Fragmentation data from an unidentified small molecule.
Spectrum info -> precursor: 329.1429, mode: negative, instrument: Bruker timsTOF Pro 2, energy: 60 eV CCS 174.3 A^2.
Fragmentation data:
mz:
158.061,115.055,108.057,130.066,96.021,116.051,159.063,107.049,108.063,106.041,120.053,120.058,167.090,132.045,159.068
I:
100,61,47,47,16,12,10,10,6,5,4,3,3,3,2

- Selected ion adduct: [M-H]-
- Neutral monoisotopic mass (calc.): 330.1492
- Best-matching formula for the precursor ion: C17H18FN4O2-
- Which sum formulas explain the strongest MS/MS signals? 158.061 C10H8NO-; 130.066 C9H8N-; 115.055 C9H7-; 108.057 C5H6N3-; 96.021 C3H2N3O-
- Which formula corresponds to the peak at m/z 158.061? C10H8NO-
- From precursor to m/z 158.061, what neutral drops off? C7H10FN3O
- Proposed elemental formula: C17H19FN4O2
- Compute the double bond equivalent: 10
- Substructure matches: amide; benzene ring; aryl fluoride
- Give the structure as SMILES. O=C(NCC1CCOC1c1ncn[nH]1)C1(c2ccccc2F)CC1
